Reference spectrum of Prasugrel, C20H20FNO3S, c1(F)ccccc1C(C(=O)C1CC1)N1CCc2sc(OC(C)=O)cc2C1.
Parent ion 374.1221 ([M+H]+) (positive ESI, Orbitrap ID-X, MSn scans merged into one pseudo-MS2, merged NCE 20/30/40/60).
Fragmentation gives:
high, 30-100% at m/z 109.0448 / 149.0762 / 177.0713 / 206.0979.
mid, 5-30% at m/z 57.0135 / 83.0292 / 135.0605 / 149.0399.
